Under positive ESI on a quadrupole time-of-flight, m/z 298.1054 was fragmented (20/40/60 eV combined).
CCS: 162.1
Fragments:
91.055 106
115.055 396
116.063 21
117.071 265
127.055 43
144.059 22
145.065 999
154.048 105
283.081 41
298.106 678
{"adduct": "[M+H-CH3OH]+", "neutral_losses": "CH3 (a methyl radical) to 283.081", "formula": "C16H18F3NO3", "smiles": "FC(F)(F)CN(CCOC)C(=O)C(C)c1cc2ccccc2o1", "name": "2-(1-benzofuran-2-yl)-N-(2-methoxyethyl)-N-(2,2,2-trifluoroethyl)propanamide"}
